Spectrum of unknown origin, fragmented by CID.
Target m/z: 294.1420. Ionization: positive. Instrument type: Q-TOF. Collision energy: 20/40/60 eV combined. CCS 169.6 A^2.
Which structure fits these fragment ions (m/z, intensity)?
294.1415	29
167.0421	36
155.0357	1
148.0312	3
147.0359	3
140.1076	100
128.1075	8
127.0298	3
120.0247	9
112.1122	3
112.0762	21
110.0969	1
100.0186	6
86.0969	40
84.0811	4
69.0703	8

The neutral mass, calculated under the [M+H]+ assumption, is 294.1420 - 1.0073 = 293.1347 Da.
Got 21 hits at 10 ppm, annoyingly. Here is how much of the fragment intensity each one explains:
C10H15N9O2 -0.5 ppm, 79%
C10H23N5OS2 +1.1 ppm, 90%
C15H17F2N3O +2.6 ppm, 99%
C9H19N5O6 +4.1 ppm, 90%
C10H20FN5O2S +8.7 ppm, 90%
Result: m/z 120.0247 explained (C7H3FN+, C15H17F2N3O); not explained (C9H19N5O6).
Most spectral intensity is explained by C15H17F2N3O; it sits at +2.6 ppm with RDBE 8.
Taking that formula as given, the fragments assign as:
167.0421 C8H5F2N2+, loss of C7H13NO
140.1076 C8H14NO+, loss of C7H4F2N2
120.0247 C7H3FN+, loss of C8H15FN2O
112.0762 C6H10NO+, loss of C9H8F2N2
86.0969 C5H12N+, loss of C10H6F2N2O
Product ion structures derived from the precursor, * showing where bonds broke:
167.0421 *CNc1c(F)cc(C#N)cc1F
140.1076 *CCC(=O)N1CCCCC1
112.0762 *C(=O)N1CCCCC1
86.0969 *N1CCCCC1
Conclusion: 3,5-difluoro-4-{[3-oxo-3-(piperidin-1-yl)propyl]amino}benzonitrile, C15H17F2N3O, N#Cc1cc(F)c(NCCC(=O)N2CCCCC2)c(F)c1.
